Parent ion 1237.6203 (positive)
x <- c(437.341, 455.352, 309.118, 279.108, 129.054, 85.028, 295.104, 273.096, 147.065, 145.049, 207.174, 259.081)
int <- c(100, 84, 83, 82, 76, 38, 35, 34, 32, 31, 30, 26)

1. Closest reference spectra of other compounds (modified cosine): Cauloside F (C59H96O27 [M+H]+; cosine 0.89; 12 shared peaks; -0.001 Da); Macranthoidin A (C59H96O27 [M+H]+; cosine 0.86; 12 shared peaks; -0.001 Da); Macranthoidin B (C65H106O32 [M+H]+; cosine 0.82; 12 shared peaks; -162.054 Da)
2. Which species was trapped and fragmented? [M+H]+
3. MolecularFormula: C59H96O27
4. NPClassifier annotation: Terpenoids > Triterpenoids
5. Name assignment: leiyemudanoside B
6. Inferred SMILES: CC1OC(OC2C(CO)OC(OCC3OC(OC(=O)C45CCC(C)(C)CC4C4=CCC6C7(C)CCC(OC8OCC(O)C(OC9OC(CO)C(O)C(O)C9O)C8O)C(C)(CO)C7CCC6(C)C4(C)CC5)C(O)C(O)C3O)C(O)C2O)C(O)C(O)C1O
7. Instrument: Orbitrap ID-X
8. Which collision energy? NCE 20
